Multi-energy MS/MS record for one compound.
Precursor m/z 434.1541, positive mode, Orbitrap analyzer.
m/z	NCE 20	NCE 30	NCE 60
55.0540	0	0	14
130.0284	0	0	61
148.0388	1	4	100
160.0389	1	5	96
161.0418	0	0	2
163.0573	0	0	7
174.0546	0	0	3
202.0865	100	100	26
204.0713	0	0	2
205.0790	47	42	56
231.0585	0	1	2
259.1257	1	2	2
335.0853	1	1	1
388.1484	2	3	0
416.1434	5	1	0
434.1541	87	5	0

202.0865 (C12H12NO2+) dominates at low energy and 148.0388 (C8H6NO2+) at high energy.
1. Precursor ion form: [M+H]+
2. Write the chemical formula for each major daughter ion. 205.0790 C11H13N2S+; 202.0865 C12H12NO2+; 160.0389 C9H6NO2+; 148.0388 C8H6NO2+; 55.0540 C4H7+
3. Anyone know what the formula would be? C24H23N3O3S
4. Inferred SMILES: Cc1ccc(-c2nc(NC(=O)C(C(C)C)N3C(=O)c4ccccc4C3=O)sc2C)cc1
